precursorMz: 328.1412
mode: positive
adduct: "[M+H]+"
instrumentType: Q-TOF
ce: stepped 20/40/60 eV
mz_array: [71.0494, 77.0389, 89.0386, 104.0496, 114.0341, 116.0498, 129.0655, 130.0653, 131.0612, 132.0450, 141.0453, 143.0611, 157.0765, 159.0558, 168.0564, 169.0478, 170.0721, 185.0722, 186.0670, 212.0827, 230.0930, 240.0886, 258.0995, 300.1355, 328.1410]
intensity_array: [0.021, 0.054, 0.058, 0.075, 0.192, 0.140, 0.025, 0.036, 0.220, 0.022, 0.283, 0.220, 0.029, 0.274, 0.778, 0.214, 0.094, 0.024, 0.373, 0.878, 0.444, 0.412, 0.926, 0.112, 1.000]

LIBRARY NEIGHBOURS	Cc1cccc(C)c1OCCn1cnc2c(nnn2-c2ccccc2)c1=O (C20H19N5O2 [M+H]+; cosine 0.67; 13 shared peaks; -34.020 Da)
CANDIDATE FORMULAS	C16H17N5O3 (+2.4 ppm), C12H22FNO8 (+3.0 ppm), C16H17F4N3 (-5.9 ppm), C13H21N5O3S (-7.9 ppm), C21H17N3O (-9.9 ppm); 42 CHNOPSFCl formulas within 10 ppm
FORMULA	C16H17N5O3
FRAGMENTS	258.0995 C12H12N5O2+, 240.0886 C12H10N5O+, 77.0389 C6H5+
NAME	6-[2-(oxolan-3-yloxy)ethyl]-3-phenyl-3H,6H,7H-[1,2,3]triazolo[4,5-d]pyrimidin-7-one
SMILES	O(CCn1cnc2c(nnn2-c2ccccc2)c1=O)C1CCOC1
